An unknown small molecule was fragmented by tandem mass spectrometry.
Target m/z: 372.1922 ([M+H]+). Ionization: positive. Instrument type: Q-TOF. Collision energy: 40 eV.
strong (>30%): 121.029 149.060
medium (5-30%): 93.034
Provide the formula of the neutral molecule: C20H25N3O4
Substructure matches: amide; methoxy; benzene ring; piperidine
Inferred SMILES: c1cc(C(=O)N2CCC(OC)(c3nc(C4CC4)no3)CC2)ccc1OCC
